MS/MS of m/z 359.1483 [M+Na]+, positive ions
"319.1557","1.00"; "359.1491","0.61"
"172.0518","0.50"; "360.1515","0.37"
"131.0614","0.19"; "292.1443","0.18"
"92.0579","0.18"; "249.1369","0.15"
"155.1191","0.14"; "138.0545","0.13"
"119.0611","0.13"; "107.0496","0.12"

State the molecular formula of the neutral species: C19H20N4O2
Functional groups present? amide, alcohol, benzene ring
Can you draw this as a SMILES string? CN(C(=O)c1ncn(-c2ccccc2)n1)C(CO)Cc1ccccc1
Instrument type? Bruker timsTOF Pro 2
Which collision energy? 40 eV
CCS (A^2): 186.8
